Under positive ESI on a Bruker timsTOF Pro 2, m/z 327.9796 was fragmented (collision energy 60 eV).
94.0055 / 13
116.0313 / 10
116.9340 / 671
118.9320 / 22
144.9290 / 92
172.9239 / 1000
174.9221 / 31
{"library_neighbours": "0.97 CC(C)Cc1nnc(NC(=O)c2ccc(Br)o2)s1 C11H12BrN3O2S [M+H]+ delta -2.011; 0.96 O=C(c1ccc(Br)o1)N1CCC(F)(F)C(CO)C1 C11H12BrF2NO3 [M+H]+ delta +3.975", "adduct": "[M+H]+", "neutral_mass": "326.9718", "formula": "C10H9BrF3NO3", "fragments": "116.9340 C3H2Br+", "smiles": "O=C(c1ccc(Br)o1)N1CCC(O)(C(F)(F)F)C1"}
